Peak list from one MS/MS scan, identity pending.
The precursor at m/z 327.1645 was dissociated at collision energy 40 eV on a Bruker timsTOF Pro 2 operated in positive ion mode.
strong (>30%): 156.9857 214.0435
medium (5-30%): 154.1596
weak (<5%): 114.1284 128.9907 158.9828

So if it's [M+H]+, the molecule itself is 327.1645 - 1.0073 = 326.1572 Da.
Of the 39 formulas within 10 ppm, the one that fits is C17H24ClFN2O (+3.4 ppm, RDBE 6).
Fragment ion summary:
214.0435 C10H10ClFNO+, loss of C7H15N
156.9857 C7H3ClFO+, loss of C10H22N2
154.1596 C10H20N+, loss of C7H5ClFNO
Fragment-to-structure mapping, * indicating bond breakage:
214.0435 *CC(C)NC(=O)c1ccc(Cl)cc1F
156.9857 *C(=O)c1ccc(Cl)cc1F
154.1596 *C(C)CN1CC(C)CC(C)C1
Structure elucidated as CC1CC(C)CN(CC(C)NC(=O)c2ccc(Cl)cc2F)C1; its formula is C17H24ClFN2O.
